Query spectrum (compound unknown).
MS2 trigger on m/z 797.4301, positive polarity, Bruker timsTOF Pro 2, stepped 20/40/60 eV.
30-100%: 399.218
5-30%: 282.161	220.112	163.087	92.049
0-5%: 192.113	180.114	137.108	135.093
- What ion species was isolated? [2M+H]+
- Which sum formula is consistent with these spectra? C25H26N4O
- Give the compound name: 3-ethyl-1-[2-(1H-indol-3-yl)-2-phenylethyl]-3-[(pyridin-4-yl)methyl]urea
- Structure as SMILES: CCN(Cc1ccncc1)C(=O)NCC(c1ccccc1)c1c[nH]c2ccccc12
